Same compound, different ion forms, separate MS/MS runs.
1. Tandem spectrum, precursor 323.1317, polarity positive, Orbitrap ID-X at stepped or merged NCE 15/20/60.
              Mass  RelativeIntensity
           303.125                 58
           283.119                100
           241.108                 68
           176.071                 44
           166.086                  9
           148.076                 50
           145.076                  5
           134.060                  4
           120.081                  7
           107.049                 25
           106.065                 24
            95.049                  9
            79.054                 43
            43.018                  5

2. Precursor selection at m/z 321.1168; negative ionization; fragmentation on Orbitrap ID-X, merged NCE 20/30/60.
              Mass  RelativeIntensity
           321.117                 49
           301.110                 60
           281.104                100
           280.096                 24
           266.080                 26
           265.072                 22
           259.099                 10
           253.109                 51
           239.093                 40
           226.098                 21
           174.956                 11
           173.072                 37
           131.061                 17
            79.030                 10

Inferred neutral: 322.1244 from 323.1317 as [M+H]+, 322.1241 from 321.1168 as [M-H]-
Identify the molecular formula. C15H16F2N4O2
Major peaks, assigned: from the [M+H]+ precursor, 303.125 C15H16FN4O2+; 283.119 C15H15N4O2+; 241.108 C13H13N4O+; 176.071 C10H10NO2+; 148.076 C9H10NO+
SMILES: CC(=O)Nc1cc(C(=O)Nc2cnn(C)c2C(F)F)ccc1C
Proposed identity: N-[5-(difluoromethyl)-1-methyl-1H-pyrazol-4-yl]-3-acetamido-4-methylbenzamide
